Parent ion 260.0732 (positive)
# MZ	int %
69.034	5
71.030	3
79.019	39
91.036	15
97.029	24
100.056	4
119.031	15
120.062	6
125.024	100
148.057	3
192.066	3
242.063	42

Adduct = [M+H]+
Formula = C11H11F2NO4
Neutral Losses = H2O (water) to 242.063
Smiles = C1C(F)(F)C1(C)C(=O)NCc1ccc(C(=O)O)o1
Instrument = Bruker timsTOF Pro 2
Collision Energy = 20/40/60 eV combined
Ccs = 158.8
